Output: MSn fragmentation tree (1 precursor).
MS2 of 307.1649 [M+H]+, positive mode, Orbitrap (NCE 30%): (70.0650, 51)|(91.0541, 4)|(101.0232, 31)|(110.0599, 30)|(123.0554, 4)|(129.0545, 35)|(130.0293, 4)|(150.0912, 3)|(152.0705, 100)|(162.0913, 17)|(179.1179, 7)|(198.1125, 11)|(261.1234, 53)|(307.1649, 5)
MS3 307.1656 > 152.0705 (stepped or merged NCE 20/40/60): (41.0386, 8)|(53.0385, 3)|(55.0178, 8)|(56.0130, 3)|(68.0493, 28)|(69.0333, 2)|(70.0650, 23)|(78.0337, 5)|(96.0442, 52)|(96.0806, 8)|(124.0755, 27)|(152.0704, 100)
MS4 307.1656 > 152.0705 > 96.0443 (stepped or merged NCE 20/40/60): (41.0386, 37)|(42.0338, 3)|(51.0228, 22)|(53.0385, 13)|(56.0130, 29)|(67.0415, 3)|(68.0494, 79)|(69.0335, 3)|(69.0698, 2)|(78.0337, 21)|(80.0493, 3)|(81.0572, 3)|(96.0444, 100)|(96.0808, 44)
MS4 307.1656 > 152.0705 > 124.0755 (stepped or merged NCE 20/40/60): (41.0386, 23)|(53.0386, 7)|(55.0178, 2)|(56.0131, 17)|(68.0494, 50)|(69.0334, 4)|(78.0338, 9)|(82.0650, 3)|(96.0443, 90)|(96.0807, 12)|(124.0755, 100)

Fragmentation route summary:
C16H23N2O4+ -(C8H13NO2)-> C8H10NO2+ -(C3H4O)-> C5H6NO+
C16H23N2O4+ -(C8H13NO2)-> C8H10NO2+ -(CO)-> C7H10NO+
Suggest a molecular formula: C16H22N2O4. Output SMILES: CCOC(=O)CCC(=O)N1CCC(Oc2ccc(C)cn2)C1.
